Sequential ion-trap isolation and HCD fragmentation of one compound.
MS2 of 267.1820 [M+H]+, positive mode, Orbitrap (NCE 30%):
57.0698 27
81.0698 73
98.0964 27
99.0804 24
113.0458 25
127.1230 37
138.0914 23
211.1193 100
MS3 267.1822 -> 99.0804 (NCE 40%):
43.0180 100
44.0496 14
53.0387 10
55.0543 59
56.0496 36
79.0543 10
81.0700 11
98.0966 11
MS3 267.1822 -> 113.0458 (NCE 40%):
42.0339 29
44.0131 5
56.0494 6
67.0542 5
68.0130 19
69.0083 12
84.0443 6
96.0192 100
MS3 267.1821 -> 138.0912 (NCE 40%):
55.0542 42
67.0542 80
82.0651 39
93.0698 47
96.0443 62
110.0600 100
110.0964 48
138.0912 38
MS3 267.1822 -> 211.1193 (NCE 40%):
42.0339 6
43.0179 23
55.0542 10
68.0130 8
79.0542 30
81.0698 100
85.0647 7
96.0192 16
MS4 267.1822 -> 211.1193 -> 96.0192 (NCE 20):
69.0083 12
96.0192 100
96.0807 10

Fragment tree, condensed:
C13H23N4O2+ -(C7H12N4O)-> C6H11O+
C13H23N4O2+ -(C10H18O)-> C3H5N4O+
C13H23N4O2+ -(C4H8)-> C9H15N4O2+ -(C6H13NO)-> C3H2N3O+
Q: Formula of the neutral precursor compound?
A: C13H22N4O2
Q: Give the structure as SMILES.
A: CC(C)(C)n1cc(C(=O)NCC2CCCCO2)nn1
